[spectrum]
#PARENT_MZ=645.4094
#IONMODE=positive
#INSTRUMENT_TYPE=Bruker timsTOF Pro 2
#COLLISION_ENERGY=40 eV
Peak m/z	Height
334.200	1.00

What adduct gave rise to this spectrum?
[2M+Na]+
Molecule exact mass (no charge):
311.2097
Formula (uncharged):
C17H29NO4
Which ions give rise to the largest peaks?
334.200 C17H29NNaO4+
